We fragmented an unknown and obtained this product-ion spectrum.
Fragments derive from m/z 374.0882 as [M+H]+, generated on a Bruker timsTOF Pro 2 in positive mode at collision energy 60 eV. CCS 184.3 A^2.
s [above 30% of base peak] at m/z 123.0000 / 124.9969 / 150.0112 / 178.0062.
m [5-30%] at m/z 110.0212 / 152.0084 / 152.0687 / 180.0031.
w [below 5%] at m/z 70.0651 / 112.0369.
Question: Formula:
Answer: C16H15ClF3N3O2
Question: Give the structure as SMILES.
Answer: O=C(NC1CCCN(CC(F)(F)F)C1=O)c1cc2cc(Cl)ccc2[nH]1
